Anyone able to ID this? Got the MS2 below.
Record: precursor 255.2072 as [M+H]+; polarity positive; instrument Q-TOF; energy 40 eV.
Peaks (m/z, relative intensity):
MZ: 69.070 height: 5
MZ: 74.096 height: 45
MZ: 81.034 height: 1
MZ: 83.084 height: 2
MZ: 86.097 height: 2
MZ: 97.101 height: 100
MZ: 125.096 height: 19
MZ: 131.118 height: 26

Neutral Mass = 254.1994
Precursor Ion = C14H27N2O2+
Fragments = 131.118 C6H15N2O+, 125.096 C8H13O+, 97.101 C7H13+, 74.096 C4H12N+, 69.070 C5H9+
Formula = C14H26N2O2
Groups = amide
Smiles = CC(C)CNC(=O)CNC(=O)CC1CCCCC1
Name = 2-(2-cyclohexylacetamido)-N-(2-methylpropyl)acetamide
